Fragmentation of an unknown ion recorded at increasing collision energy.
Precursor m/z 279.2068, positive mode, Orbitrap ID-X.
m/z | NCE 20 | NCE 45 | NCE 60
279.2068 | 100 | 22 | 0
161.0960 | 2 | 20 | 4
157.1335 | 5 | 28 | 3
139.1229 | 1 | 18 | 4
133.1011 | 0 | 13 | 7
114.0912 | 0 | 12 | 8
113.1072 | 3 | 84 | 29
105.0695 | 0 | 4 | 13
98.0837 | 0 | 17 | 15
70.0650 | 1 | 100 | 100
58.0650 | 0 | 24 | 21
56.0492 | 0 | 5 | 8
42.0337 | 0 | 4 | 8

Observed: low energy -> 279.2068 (C16H27N2O2+) base peak; high energy -> 70.0650 (C4H8N+) base peak.
adduct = [M+H]+
formula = C16H26N2O2
smiles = c1ccc(C)c(C)c1OCC(O)CN1CCN(C)CC1
